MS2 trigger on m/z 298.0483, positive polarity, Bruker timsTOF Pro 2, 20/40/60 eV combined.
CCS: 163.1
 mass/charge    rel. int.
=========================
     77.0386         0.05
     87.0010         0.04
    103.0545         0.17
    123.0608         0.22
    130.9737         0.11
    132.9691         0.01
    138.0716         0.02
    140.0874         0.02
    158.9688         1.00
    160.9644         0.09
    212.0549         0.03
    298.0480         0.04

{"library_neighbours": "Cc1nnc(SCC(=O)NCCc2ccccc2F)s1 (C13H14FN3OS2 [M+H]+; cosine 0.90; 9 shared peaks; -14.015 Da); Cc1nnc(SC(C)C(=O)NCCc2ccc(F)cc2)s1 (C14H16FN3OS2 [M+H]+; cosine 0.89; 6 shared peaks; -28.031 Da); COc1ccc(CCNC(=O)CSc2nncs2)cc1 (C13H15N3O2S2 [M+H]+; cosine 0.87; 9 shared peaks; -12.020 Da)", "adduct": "[M+H]+", "formula": "C12H12FN3OS2", "fragments": "158.9688 C4H3N2OS2+, 130.9737 C3H3N2S2+, 123.0608 C8H8F+, 103.0545 C8H7+, 77.0386 C6H5+", "diagnostic_ions": "77.0386 = phenyl", "groups": "amide; thioether; benzene ring; aryl fluoride", "smiles": "O=C(CSc1nncs1)NCCc1ccccc1F"}
